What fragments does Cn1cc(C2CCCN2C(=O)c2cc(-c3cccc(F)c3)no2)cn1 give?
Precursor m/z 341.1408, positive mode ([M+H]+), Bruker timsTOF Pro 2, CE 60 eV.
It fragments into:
93.0574; 12
94.0651; 14
95.0292; 56
95.0604; 23
107.0293; 29
134.0405; 100
135.0918; 9
162.0354; 30
CCS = 191.7
